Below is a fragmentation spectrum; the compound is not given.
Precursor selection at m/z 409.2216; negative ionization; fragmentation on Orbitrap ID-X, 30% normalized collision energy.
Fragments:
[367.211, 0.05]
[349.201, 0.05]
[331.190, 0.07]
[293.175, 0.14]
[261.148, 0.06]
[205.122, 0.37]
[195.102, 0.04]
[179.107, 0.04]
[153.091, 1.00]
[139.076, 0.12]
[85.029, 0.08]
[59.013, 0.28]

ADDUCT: [M-H]-
FORMULA: C22H34O7
SMILES: C=CC1(C)CC(=O)C2(O)C(C)(O1)C(O)C(OC(C)=O)C1C(C)(C)CCC(O)C12C
NAME: Isoforskolin
REPORTED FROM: Excoecaria cochinchinensis
